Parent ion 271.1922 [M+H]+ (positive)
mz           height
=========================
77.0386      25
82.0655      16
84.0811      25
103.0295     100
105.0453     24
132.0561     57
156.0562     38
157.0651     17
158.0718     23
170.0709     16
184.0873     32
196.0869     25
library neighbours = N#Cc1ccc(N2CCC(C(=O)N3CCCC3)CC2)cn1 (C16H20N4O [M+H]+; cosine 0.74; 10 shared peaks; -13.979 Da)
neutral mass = 270.1844
formula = C16H22N4
precursor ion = C16H23N4+
smiles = C1CC2CCC(CN1c1ccc(C#N)cn1)N2C(C)C
instrument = Bruker timsTOF Pro 2
collision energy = 60 eV
ccs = 164.1
